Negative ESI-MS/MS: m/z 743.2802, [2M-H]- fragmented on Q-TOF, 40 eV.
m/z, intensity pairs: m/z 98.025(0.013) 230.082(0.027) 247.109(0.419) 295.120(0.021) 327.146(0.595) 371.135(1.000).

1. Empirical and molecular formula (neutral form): C18H20N4O5
2. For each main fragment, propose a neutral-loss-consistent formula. 247.109 C13H15N2O3-
3. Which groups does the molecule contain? carboxylic acid; amide; lactam; methoxy; benzene ring; pyrazole
4. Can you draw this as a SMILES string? COc1ccc(CN2CC(C(=O)Nc3ccn(CC(=O)O)n3)CC2=O)cc1
5. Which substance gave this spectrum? 2-(3-{1-[(4-methoxyphenyl)methyl]-5-oxopyrrolidine-3-amido}-1H-pyrazol-1-yl)acetic acid
